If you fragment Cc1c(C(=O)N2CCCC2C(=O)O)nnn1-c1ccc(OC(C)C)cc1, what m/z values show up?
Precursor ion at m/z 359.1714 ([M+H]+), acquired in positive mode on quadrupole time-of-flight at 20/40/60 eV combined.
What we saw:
- >30%: 146.0604 174.0554 192.0660 313.1666 [C17H21N4O2+] 359.1723 [C18H23N4O4+]
- 5-30%: 118.0653 176.0702 216.1028
Ion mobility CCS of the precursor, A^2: 193.4
